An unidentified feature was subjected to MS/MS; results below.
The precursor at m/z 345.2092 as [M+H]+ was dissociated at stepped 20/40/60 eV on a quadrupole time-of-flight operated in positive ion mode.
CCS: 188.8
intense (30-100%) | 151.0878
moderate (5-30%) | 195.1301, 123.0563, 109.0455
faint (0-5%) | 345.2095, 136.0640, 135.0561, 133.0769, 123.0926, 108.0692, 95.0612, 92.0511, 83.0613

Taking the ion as [M+H]+, the neutral mass is 345.2092 - 1.0073 = 344.2019 Da.
Candidates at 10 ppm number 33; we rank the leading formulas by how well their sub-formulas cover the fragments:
C16H26F2N4O2 -1.3 ppm, 100%
C19H25FN4O +2.0 ppm, 100%
C17H30FN2O2P -2.8 ppm, 100%
On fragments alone C19H25FN4O and C16H26F2N4O2 are a draw. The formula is C19H25FN4O (+2.0 ppm, RDBE 9).
Fragments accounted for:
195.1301 C11H16FN2+, loss of C8H10N2O
151.0878 C8H11N2O+, loss of C11H15FN2
136.0640 C7H8N2O+, loss of C12H18FN2
123.0563 C6H7N2O+, loss of C13H19FN2
109.0455 C7H6F+, loss of C12H20N4O; fluorobenzyl
Fragment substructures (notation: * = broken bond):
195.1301 *N1CCN(Cc2cccc(F)c2)CC1
151.0878 *C(=O)c1c(C)n[nH]c1C(C)C
123.0563 *CN1CCN(C(*)=O)CC1
109.0455 *Cc1cccc(F)c1
The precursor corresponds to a C19H25FN4O species with structure Cc1n[nH]c(C(C)C)c1C(=O)N1CCN(Cc2cccc(F)c2)CC1.
